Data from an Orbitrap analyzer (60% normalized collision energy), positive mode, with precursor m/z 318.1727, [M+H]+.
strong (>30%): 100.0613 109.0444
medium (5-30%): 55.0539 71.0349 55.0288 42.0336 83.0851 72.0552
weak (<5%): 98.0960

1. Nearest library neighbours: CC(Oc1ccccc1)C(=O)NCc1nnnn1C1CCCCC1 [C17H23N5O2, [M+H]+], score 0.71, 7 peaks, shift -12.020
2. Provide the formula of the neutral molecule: C16H20FN5O
3. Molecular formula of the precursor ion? C16H21FN5O+
4. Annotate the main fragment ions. 109.0444 C7H6F+, 100.0613 C2H6N5+, 83.0851 C6H11+, 71.0349 CH3N4+, 55.0539 C4H7+, 42.0336 C2H4N+
5. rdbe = 9
6. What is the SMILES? O=C(Cc1ccc(F)cc1)NCc1nnnn1C1CCCCC1
